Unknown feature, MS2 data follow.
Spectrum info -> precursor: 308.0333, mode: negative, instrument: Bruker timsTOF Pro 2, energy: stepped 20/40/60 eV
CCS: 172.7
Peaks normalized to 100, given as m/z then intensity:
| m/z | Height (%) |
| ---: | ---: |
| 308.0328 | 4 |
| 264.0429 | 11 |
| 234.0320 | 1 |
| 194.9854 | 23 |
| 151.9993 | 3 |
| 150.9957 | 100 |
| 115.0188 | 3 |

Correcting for [M-H]-, the parent compound comes out at 308.0333 + 1.0073 = 309.0406 Da.
Mass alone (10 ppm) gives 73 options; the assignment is C14H12ClNO5, error +0.6 ppm, RDBE 9.
Given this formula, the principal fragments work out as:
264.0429 C13H11ClNO3-, loss of carbon dioxide (CO2)
150.9957 C8H4ClO-, loss of C6H7NO4
115.0188 C8H3O-, loss of C6H8ClNO4
The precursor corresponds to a C14H12ClNO5 species with structure O=C(O)C1COCCN1C(=O)c1cc2cc(Cl)ccc2o1.
